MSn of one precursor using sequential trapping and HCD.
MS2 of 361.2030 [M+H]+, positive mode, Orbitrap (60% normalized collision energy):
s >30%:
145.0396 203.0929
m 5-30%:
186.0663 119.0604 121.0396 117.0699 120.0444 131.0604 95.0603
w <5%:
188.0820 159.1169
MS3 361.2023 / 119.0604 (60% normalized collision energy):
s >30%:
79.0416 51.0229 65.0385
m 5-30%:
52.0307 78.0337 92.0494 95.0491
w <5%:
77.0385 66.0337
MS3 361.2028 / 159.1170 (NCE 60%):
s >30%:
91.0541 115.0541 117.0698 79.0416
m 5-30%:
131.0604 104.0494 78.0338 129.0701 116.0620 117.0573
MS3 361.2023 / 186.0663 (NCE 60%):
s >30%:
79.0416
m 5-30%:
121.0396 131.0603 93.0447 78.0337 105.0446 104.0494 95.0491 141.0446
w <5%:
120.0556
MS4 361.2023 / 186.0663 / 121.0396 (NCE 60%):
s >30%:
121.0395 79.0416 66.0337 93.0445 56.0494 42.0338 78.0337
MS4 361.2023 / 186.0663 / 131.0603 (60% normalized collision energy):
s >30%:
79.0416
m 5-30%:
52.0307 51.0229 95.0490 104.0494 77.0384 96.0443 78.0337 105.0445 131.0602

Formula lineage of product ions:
C22H25N4O+, minus C10H10N4O gives C12H15+
C22H25N4O+, minus C12H17N gives C10H8N3O+, minus C2HNO gives C8H7N2+
Best-fit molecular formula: C22H24N4O
Annotation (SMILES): Cc1c(C(=O)NC(C)c2ccc3c(c2)CCCC3)cnn1-c1ccncc1
